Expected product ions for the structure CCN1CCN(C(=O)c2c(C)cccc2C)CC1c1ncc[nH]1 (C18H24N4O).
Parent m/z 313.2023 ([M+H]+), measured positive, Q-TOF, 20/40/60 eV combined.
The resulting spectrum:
strong (>30%): 105.070 [C8H9+] 133.065 [C9H9O+] 245.165 [C15H21N2O+]
medium (5-30%): 77.039 [C6H5+] 79.055 [C6H7+] 313.203 [C18H25N4O+]
CCS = 170.0
